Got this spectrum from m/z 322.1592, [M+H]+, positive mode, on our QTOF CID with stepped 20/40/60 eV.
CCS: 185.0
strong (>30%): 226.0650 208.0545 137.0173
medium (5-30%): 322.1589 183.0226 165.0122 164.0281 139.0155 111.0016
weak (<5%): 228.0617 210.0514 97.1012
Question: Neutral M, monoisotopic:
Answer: 321.1511
Question: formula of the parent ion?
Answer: C16H24N3O2S+
Question: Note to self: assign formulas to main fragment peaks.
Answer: 226.0650 C9H12N3O2S+, 208.0545 C9H10N3OS+, 165.0122 C7H5N2OS+, 164.0281 C7H6N3S+, 137.0173 C6H5N2S+
Question: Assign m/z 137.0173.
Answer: C6H5N2S+
Question: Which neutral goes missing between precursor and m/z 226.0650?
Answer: C7H12
Question: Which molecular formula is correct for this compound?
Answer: C16H23N3O2S
Question: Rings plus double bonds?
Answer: 7
Question: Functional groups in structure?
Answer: amide, imidazole, thiazole
Question: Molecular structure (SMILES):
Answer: CC1CCCCC1OCCNC(=O)Cc1cn2ccsc2n1
